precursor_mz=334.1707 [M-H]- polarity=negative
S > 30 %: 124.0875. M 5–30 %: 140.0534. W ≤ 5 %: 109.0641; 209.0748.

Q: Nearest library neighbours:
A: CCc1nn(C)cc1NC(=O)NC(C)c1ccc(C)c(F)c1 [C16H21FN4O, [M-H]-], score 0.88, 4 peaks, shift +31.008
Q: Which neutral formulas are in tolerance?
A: C16H25N5OS (0.0 ppm), C11H25F4N5S (+3.9 ppm), C15H29NO5S (+4.0 ppm); 14 CHNOPSFCl formulas within 5 ppm
Q: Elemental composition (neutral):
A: C16H25N5OS
Q: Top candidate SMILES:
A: CCc1cc(NC(=O)NC(C)c2nc(C(C)(C)C)cs2)n(C)n1
Q: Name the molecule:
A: 1-[1-(4-tert-butyl-1,3-thiazol-2-yl)ethyl]-3-(3-ethyl-1-methyl-1H-pyrazol-5-yl)urea
Q: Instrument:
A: Orbitrap ID-X
Q: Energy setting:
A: NCE 30%
